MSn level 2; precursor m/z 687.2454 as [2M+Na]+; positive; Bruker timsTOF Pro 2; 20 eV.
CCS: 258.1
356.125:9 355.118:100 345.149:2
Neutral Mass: 332.1285
Formula: C16H17FN4O3
Fragments: 355.118 C16H17FN4NaO3+
